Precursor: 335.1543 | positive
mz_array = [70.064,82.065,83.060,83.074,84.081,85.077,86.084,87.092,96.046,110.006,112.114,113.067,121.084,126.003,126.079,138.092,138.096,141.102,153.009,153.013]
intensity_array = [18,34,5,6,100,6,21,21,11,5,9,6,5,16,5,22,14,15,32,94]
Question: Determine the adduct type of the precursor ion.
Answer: [M+H]+
Question: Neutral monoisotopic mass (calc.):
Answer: 334.1463
Question: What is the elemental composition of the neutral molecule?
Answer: C16H22N4O2S
Question: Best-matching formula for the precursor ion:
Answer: C16H23N4O2S+
Question: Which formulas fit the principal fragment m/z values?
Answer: 153.013 C6H5N2OS+; 141.102 C7H13N2O+; 138.092 C8H12NO+; 87.092 C4H11N2+; 86.084 C4H10N2+; 84.081 C5H10N+; 82.065 C5H8N+; 70.064 C4H8N+
Question: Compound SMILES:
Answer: CC1CN(C(=O)CCn2cnc3sccc3c2=O)CC1N(C)C
Question: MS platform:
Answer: Bruker timsTOF Pro 2
Question: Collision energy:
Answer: 60 eV
Question: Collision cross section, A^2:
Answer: 171.4
